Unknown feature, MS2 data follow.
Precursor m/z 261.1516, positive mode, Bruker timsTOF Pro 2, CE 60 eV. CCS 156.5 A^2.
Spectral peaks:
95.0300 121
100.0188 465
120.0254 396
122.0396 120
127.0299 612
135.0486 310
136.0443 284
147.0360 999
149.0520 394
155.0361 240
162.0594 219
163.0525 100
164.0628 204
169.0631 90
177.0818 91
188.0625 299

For [M+H]+ the neutral molecule weighs 261.1516 - 1.0073 = 260.1443.
How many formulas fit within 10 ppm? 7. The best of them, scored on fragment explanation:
C13H24O3S -1.1 ppm, 17%
C14H17FN4 +2.3 ppm, 93%
C9H20N6OS +9.2 ppm, 41%
No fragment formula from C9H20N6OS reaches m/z 149.0520, yet C14H17FN4 explains it as C8H6FN2+.
Assigned: C14H17FN4; ppm error +2.3; rings + double bonds 8.
Assigned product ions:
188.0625 C10H7FN3+, loss of C4H11N
164.0628 C8H7FN3+, loss of C6H11N
149.0520 C8H6FN2+, loss of C6H12N2
147.0360 C8H4FN2+, loss of C6H14N2
127.0299 C8H3N2+, loss of C6H15FN2
With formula C14H17FN4, the structure that explains the spectrum is c12cccc(F)c1c(N1CC(C)NC(C)C1)ncn2.
